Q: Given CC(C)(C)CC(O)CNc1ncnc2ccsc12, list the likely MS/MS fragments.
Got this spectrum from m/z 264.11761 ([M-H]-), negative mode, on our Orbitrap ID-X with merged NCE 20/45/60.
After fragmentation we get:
264.11774 100
135.00197 28
137.01770 16
150.01285 15
164.02878 15
107.99068 4
